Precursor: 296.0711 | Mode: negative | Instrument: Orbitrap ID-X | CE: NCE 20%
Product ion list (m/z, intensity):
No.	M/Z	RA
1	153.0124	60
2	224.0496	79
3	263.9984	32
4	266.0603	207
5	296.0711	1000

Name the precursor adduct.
[M-H]-
Suggest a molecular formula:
C12H15N3O4S
Which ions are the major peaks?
266.0603 C11H12N3O3S-; 224.0496 C9H10N3O2S-; 153.0124 C6H5N2OS-
Which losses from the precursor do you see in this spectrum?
CH2O (formaldehyde) to 266.0603
Number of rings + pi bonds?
7
Suggested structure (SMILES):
CC(=O)N1CC(C(=O)Nc2ncc(C3(O)COC3)s2)C1
